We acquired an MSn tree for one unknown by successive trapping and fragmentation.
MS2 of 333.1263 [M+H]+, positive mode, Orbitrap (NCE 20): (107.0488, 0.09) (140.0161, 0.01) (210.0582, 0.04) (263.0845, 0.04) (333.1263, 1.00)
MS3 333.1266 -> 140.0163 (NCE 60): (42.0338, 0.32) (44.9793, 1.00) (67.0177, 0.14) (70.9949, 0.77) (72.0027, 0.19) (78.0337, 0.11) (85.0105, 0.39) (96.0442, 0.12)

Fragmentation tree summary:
C17H21N2O3S+ -(C11H15NO2)-> C6H6NOS+
What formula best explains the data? C17H20N2O3S. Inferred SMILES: Cc1nc(C2CCCOC2)sc1C(=O)NCc1cccc(O)c1.
